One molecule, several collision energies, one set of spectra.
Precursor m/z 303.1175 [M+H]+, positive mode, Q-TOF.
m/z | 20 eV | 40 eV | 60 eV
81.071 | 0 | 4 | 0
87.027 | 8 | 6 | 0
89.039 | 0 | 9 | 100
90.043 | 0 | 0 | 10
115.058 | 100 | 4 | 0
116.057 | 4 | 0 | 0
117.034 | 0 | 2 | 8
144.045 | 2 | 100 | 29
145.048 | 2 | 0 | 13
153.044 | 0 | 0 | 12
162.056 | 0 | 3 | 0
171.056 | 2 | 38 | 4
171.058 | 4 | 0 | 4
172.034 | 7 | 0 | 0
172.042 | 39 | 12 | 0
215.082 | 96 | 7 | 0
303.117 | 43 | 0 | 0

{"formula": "C16H18N2O2S", "smiles": "O=c1[nH]c(C(=O)N2CCSC2CCC)cc2ccccc12"}
